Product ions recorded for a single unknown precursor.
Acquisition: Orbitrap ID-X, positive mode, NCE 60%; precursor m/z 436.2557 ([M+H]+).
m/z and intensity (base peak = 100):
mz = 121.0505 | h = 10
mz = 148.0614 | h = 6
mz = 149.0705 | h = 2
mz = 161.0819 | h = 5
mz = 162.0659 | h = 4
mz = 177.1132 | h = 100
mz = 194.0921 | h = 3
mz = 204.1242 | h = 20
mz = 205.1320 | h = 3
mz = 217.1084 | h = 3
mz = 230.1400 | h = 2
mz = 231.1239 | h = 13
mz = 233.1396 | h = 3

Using [M+H]+, the arithmetic 436.2557 - 1.0073 gives 435.2484 Da for M.
Taking C22H29N9O from the 34 candidates at 5 ppm (-2.5 ppm error, RDBE 13).
Here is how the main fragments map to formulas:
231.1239 C12H15N4O+, loss of C10H15N5
217.1084 C11H13N4O+, loss of C11H17N5
204.1242 C10H14N5+, loss of C12H16N4O
177.1132 C9H13N4+, loss of C13H17N5O
162.0659 C8H8N3O+, loss of C14H22N6
161.0819 C8H9N4+, loss of C14H21N5O
148.0614 C6H6N5+, loss of C16H24N4O
121.0505 C5H5N4+, loss of C17H25N5O
Bond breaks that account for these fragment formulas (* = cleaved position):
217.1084 *C(*)N(C)C(=O)c1ccc(N2CCCC2)nn1
177.1132 *c1ccc2nnc(C(C)(C)C)n2n1
121.0505 *c1ccc2nnc(*)n2n1
Final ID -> CN(C(=O)c1ccc(N2CCCC2)nn1)C1CN(c2ccc3nnc(C(C)(C)C)n3n2)C1 | C22H29N9O
